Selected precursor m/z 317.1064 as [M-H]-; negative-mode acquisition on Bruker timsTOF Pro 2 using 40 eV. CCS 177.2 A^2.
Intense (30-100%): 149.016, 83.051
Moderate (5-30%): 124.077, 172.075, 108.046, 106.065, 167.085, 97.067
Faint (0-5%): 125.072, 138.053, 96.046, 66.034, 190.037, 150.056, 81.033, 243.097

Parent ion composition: C17H18ClN2O2-
Suggest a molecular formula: C17H19ClN2O2
What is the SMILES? Cc1noc(C)c1CCC(=O)NC1CCc2c(Cl)cccc21
